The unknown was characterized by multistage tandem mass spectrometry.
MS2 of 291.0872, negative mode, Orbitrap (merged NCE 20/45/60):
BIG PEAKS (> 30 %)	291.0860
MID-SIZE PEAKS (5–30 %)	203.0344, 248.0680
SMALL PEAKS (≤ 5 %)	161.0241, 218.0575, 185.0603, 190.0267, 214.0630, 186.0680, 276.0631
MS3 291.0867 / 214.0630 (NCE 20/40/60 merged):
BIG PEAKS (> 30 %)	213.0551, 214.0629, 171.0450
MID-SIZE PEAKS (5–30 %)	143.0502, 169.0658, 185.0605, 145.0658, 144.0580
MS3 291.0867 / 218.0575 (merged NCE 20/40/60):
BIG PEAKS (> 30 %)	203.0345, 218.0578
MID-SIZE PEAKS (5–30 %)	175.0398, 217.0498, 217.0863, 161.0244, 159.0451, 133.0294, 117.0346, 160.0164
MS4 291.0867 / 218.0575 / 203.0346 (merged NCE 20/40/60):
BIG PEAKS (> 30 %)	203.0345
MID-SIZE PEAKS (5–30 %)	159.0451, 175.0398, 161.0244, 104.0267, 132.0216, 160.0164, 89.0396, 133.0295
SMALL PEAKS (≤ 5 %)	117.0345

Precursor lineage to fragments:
C15H15O6-, minus C2H5O3 gives C13H10O3-
C15H15O6-, minus C3H5O2 gives C12H10O4-, minus CH3 gives C11H7O4-
How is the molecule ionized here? [M-H]-. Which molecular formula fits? C15H16O6. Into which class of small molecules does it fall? Benzopyrans / 2-benzopyrans. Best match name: Altenuene. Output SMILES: COc1cc(O)c2c(c1)C1=CC(O)C(O)CC1(C)OC2=O. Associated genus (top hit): Alternaria.
